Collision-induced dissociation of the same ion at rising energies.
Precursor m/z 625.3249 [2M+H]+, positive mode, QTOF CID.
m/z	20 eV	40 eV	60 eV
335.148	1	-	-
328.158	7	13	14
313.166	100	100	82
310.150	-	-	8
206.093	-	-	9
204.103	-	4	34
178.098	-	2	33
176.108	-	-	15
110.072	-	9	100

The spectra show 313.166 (C17H21N4O2+) as the strongest signal at low energy, with 110.072 (C5H8N3+) taking its place at high energy.
Question: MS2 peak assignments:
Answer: 313.166 C17H21N4O2+, 204.103 C12H14NO2+, 178.098 C9H12N3O+, 176.108 C11H14NO+, 110.072 C5H8N3+
Question: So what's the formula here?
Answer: C17H20N4O2
Question: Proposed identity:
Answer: 1-(1-methyl-1H-pyrazol-4-yl)-N-(2-methylphenyl)-6-oxopiperidine-3-carboxamide
Question: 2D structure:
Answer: Cc1ccccc1NC(=O)C1CCC(=O)N(c2cnn(C)c2)C1
